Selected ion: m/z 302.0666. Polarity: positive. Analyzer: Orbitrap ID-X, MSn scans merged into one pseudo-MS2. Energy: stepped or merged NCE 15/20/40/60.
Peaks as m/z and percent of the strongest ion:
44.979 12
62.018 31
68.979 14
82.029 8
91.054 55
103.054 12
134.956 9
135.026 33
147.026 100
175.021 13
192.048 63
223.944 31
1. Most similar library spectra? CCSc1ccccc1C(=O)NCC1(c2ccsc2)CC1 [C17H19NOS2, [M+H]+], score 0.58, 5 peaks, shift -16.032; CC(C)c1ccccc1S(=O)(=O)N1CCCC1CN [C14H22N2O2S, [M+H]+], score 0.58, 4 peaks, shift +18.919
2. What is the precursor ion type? [M+H]+
3. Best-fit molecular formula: C16H15NOS2
4. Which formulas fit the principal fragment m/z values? 192.048 C10H10NOS+, 175.021 C10H7OS+, 147.026 C9H7S+, 135.026 C8H7S+, 82.029 C4H4NO+
5. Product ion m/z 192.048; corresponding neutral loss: C6H6S
6. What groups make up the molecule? lactam, thioether, benzene ring
7. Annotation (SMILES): O=C1NCCC1(Sc1ccccc1)Sc1ccccc1
